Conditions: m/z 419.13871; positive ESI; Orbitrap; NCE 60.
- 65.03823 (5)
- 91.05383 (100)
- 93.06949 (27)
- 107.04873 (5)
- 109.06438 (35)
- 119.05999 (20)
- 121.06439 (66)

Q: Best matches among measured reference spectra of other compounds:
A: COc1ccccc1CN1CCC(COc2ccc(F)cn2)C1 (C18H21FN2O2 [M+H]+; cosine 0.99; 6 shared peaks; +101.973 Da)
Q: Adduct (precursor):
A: [M+H]+
Q: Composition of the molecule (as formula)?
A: C19H22N4O5S
Q: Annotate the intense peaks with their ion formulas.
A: 121.06439 C8H9O+, 119.05999 C7H7N2+, 109.06438 C7H9O+, 107.04873 C7H7O+, 93.06949 C7H9+, 91.05383 C7H7+, 65.03823 C5H5+
Q: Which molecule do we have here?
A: 5-(4-{[(2-METHOXYPHENYL)METHYL]SULFAMOYL}-5-METHYLFURAN-2-YL)-N,N-DIMETHYL-1H-PYRAZOLE-4-CARBOXAMIDE
Q: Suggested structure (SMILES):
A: COc1ccccc1CNS(=O)(=O)c1cc(-c2[nH]ncc2C(=O)N(C)C)oc1C
